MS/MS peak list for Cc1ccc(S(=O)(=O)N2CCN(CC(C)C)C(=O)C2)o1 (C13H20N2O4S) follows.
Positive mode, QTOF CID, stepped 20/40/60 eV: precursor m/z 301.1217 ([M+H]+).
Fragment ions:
301.123|91  273.127|79  243.094|18  237.160|36  203.086|34  202.054|21  193.134|16  191.085|97  155.119|57  144.996|79  135.023|26  127.124|25  116.050|21  100.113|32  99.056|24  97.029|62  85.078|14  84.081|13  81.034|100  71.061|14
CCS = 169.8
